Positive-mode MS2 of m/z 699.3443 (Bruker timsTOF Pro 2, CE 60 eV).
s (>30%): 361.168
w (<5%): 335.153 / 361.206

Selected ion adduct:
[2M+Na]+
Give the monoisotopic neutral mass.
338.1776
Formula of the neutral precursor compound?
C16H26N4O2S
Q: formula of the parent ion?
C32H52N8NaO4S2+
